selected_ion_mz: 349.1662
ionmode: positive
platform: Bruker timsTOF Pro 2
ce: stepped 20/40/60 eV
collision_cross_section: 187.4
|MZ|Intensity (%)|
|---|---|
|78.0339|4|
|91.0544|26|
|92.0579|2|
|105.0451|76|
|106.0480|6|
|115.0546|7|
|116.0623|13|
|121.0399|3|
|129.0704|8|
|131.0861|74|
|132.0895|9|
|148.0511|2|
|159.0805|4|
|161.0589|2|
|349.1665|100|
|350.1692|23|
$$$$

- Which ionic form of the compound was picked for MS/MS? [M+H]+
- So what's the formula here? C20H20N4O2
- DBE: 13
- Give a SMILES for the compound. Cc1cccc(C2(C(=O)N(C)Cc3nc(-c4cccnc4)no3)CC2)c1
